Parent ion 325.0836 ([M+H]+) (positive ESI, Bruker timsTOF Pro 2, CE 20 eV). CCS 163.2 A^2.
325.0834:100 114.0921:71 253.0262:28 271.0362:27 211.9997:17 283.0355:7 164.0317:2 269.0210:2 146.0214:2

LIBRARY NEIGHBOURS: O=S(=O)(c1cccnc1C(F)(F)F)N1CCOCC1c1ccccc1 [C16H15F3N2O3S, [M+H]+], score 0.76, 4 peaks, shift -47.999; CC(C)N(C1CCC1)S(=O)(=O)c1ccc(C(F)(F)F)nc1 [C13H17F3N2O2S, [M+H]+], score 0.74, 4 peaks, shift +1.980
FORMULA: C12H15F3N2O3S
FRAGMENTS: 283.0355 C9H10F3N2O3S+, 271.0362 C8H10F3N2O3S+, 253.0262 C8H8F3N2O2S+, 211.9997 C6H5F3NO2S+, 114.0921 C6H12NO+
SMILES: CC1CCOCCN1S(=O)(=O)c1ccc(C(F)(F)F)nc1
